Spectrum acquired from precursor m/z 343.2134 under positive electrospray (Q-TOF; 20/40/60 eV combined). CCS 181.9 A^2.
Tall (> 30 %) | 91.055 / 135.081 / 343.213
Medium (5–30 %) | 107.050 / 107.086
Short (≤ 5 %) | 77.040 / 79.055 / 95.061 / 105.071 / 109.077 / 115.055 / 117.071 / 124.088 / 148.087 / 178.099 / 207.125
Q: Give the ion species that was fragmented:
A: [M+H]+
Q: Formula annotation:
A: C19H26N4O2
Q: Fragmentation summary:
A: 207.125 C10H15N4O+; 135.081 C9H11O+; 107.086 C8H11+; 107.050 C7H7O+; 91.055 C7H7+
Q: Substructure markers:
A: 91.055 = benzyl/tropylium; 77.040 = phenyl
Q: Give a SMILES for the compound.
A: CCOc1ccccc1CN(C)C(=O)C1CNCC1c1cnn(C)c1
Q: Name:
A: (3R,4S)-N-[(2-ethoxyphenyl)methyl]-N-methyl-4-(1-methyl-1H-pyrazol-4-yl)pyrrolidine-3-carboxamide
